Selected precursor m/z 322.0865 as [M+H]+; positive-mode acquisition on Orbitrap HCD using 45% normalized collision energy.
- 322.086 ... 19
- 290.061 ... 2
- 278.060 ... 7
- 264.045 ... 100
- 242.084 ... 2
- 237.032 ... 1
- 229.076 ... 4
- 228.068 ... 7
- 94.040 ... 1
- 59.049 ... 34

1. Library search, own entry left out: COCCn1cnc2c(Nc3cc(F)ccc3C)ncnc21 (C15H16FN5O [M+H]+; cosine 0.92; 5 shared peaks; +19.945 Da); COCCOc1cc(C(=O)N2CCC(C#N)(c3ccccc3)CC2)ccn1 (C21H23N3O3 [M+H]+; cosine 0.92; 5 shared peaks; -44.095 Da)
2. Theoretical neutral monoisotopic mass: 321.0793
3. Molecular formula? C14H13ClFN5O
4. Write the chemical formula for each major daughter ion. 278.060 C12H10ClFN5+; 264.045 C11H8ClFN5+; 228.068 C11H7FN5+; 59.049 C3H7O+
5. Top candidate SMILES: c1(F)cc(Nc2ncnc3c2ncn3CCOC)ccc1Cl
